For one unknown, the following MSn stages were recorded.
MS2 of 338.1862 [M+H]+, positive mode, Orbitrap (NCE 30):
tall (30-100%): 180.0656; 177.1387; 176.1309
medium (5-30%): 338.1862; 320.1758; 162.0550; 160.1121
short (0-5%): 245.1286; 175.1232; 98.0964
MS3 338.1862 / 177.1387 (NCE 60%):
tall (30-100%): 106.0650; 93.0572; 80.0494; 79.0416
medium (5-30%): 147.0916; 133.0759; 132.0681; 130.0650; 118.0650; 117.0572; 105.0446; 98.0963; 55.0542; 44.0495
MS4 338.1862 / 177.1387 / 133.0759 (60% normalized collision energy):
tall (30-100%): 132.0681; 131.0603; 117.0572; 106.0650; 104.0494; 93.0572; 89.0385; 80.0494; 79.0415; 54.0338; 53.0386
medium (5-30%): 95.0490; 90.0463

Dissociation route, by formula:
C20H24N3O2+, minus C9H7NO2 gives C11H17N2+, minus C3H8 gives C8H9N2+
Chemical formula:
C20H23N3O2
Structure, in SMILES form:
C1CCCCN(C(=O)c2ccc(C3CC3)[nH]c2=O)C1c1ccncc1
